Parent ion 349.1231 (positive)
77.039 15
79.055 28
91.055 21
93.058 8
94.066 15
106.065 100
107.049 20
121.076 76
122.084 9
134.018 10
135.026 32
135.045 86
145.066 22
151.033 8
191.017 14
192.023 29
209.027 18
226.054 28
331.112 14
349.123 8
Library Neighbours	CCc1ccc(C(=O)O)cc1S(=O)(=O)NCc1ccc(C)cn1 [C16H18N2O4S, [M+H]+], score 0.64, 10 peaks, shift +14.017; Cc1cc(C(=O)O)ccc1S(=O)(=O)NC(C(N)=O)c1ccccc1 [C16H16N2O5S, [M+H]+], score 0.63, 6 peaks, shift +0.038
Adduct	[M+H]+
Neutral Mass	348.1144
Candidate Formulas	C9H20Cl2F2N8 (+0.6 ppm), C14H21FN2O5S (+0.9 ppm), C17H20N2O4S (+4.2 ppm), C20H17ClN4 (+4.7 ppm); 93 CHNOPSFCl formulas within 10 ppm
Formula	C17H20N2O4S
Fragments	135.026 C8H7S+; 121.076 C7H9N2+; 106.065 C7H8N+
Diagnostic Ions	91.055 = benzyl/tropylium, 77.039 = phenyl
Smiles	Cc1ccnc(CNS(=O)(=O)c2cc(C(=O)O)ccc2C(C)C)c1
Instrument	Bruker timsTOF Pro 2
Collision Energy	40 eV
